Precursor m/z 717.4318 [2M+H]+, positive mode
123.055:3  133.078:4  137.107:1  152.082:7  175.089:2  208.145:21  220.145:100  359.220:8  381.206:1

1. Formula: C18H26N6O2
2. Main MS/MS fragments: 359.220 C18H27N6O2+; 220.145 C12H18N3O+; 208.145 C11H18N3O+
3. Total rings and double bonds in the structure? 9
4. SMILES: C(=O)(NCC1CCC(=O)N(CC)C1c1cnn(C)c1)c1cc(C)n(C)n1
5. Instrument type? Bruker timsTOF Pro 2
6. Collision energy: 40 eV
7. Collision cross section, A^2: 284.2
